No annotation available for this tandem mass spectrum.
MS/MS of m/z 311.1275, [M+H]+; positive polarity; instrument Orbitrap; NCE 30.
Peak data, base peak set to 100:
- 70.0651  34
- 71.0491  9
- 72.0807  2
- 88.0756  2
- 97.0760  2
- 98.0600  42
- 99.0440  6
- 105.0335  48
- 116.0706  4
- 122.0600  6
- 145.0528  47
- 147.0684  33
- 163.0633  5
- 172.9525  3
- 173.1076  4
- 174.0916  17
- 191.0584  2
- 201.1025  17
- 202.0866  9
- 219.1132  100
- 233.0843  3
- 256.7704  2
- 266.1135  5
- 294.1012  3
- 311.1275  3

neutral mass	310.1197
precursor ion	C14H20ClN4O2+
diagnostic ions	105.0335 = benzoyl
formula	C14H19ClN4O2
smiles	C(CN=C(N)CCl)CC(NC(=O)c1ccccc1)C(N)=O
name	Cl-amidine
